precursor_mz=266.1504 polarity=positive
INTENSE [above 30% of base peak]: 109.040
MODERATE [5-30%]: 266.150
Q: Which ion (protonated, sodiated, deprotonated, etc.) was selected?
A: [M+H]+
Q: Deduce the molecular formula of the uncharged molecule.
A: C13H19N3O3
Q: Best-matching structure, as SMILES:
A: CCOC(=O)C1CCN(C(=O)c2cnn(C)c2)CC1
Q: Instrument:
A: Bruker timsTOF Pro 2
Q: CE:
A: 20 eV
Q: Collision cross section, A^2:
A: 162.9
